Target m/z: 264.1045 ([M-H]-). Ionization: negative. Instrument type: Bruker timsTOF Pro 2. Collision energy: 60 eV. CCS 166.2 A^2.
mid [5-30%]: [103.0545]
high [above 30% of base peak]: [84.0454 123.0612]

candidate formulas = C14H16FNO3 (+1.3 ppm), C11H17F2NO4 (-3.0 ppm), C9H17ClFN5O (+4.6 ppm), C8H17FN5O2P (+5.2 ppm), C17H15NO2 (+5.6 ppm); 17 CHNOPSFCl formulas within 10 ppm
formula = C14H16FNO3
fragments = 123.0612 C8H8F-, 103.0545 C8H7-, 84.0454 C4H6NO-
smiles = Cc1cc(F)ccc1CCNC(=O)C1(C(=O)O)CC1
